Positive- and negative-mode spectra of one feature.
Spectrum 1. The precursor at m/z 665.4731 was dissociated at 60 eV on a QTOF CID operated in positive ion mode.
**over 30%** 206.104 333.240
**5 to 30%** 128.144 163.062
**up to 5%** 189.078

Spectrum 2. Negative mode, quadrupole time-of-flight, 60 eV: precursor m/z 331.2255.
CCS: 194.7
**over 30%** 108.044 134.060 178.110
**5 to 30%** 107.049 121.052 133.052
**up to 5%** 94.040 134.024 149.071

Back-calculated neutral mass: 332.2329 from 665.4731 as [2M+H]+, 332.2328 from 331.2255 as [M-H]-.
formula	C17H28N6O
fragments	from the [2M+H]+ precursor, 333.240 C17H29N6O+, 206.104 C9H12N5O+, 163.062 C7H7N4O+, 128.144 C8H18N+
name	1-[2-(piperazin-1-yl)pyrimidin-5-yl]-3-[(2,2,3,3-tetramethylcyclopropyl)methyl]urea
smiles	CC1(C)C(CNC(=O)Nc2cnc(N3CCNCC3)nc2)C1(C)C
